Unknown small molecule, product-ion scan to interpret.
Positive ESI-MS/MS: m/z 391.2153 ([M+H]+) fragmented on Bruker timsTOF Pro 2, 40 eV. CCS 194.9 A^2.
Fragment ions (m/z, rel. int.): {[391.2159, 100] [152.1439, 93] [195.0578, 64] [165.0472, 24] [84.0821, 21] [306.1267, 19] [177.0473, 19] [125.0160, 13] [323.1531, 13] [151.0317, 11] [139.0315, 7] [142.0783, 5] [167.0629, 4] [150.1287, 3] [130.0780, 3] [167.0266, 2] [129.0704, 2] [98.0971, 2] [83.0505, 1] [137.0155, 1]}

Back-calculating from [M+H]+, 391.2153 - 1.0073 yields a neutral mass of 390.2080 Da.
72 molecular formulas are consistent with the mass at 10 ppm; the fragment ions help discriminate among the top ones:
C15H31ClN8S -0.2 ppm, 84%
C17H28F2N4O4 +0.4 ppm, 88%
C22H31ClN2O2 +1.6 ppm, 93%
C21H31N2O3P +2.0 ppm, 89%
C10H25F3N10O3 +4.4 ppm, 77%
Fragments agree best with C22H31ClN2O2, which has 8 rings plus double bonds and a +1.6 ppm error.
Given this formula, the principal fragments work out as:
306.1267 C17H21ClNO2+, loss of C5H11N
195.0578 C11H12ClO+, loss of C11H20N2O
177.0473 C11H10Cl+, loss of C11H22N2O2
165.0472 C10H10Cl+, loss of C12H22N2O2
152.1439 C10H18N+, loss of C12H14ClNO2
125.0160 C7H6Cl+, loss of C15H26N2O2; chlorobenzyl
84.0821 C5H10N+, loss of C17H22ClNO2; tetrahydropyridinium (piperidine type)
It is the C22H31ClN2O2 compound drawn as O=C(NC1CCN(C2CCCC2)CC1)C1(c2cccc(Cl)c2)CCOCC1.
